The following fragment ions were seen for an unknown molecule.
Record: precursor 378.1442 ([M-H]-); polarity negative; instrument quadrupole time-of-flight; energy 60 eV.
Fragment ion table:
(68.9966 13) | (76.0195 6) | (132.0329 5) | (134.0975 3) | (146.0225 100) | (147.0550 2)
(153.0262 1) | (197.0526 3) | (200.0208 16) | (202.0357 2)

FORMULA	C19H20F3N3O2
SMILES	n1cc(C(=O)N(C)CC(=O)Nc2c(C)cc(C)cc2C)ccc1C(F)(F)F
NAME	2-{N-methyl-1-[6-(trifluoromethyl)pyridin-3-yl]formamido}-N-(2,4,6-trimethylphenyl)acetamide
